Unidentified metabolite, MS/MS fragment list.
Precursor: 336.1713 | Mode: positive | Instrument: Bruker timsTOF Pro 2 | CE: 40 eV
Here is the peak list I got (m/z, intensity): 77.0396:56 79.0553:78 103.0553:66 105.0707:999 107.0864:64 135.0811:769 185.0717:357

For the [M+H]+ case the neutral comes to 336.1713 - 1.0073 = 335.1640 Da.
10 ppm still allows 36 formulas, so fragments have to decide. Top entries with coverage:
C13H21N9S -0.1 ppm, 100%
C20H21N3O2 +1.9 ppm, 100%
C15H22ClN7 +4.5 ppm, 100%
C15H19F2N7 -8.9 ppm, 100%
C16H17N9 +9.9 ppm, 100%
Tied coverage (C20H21N3O2 / C16H17N9). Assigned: C20H21N3O2 | +1.9 ppm | RDBE 12
Observed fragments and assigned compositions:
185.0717 C11H9N2O+, loss of C9H13NO
135.0811 C9H11O+, loss of C11H11N3O
107.0864 C8H11+, loss of C12H11N3O2
105.0707 C8H9+, loss of C12H13N3O2
103.0553 C8H7+, loss of C12H15N3O2
79.0553 C6H7+, loss of C14H15N3O2
77.0396 C6H5+, loss of C14H17N3O2; phenyl
Substructure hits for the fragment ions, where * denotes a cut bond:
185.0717 *C(=O)c1cc(C)n(-c2ccccc2)n1
135.0811 *Cc1ccc(C)cc1OC
107.0864 *Cc1ccc(C)cc1*
105.0707 *Cc1ccc(C)cc1*
Here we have N-[(2-methoxy-4-methylphenyl)methyl]-5-methyl-1-phenyl-1H-pyrazole-3-carboxamide, C20H21N3O2, whose SMILES is n1c(C(=O)NCc2ccc(C)cc2OC)cc(C)n1-c1ccccc1.
